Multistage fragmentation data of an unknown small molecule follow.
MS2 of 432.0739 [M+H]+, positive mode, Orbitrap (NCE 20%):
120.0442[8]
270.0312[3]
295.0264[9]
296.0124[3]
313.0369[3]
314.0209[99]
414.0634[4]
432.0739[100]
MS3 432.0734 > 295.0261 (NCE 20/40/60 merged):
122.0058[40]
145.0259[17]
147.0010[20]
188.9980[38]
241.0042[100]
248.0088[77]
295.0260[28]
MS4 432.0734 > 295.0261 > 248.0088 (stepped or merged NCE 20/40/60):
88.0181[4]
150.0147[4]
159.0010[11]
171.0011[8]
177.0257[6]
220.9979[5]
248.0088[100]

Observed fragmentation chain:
C19H13F3N5O2S+ -(C7H7NO2)-> C12H6F3N4S+ -(CH2FN)-> C11H4F2N3S+
formula	C19H12F3N5O2S
smiles	O=C(NN=Cc1cccc(O)c1)c1cc2nc(-c3cccs3)cc(C(F)(F)F)n2n1
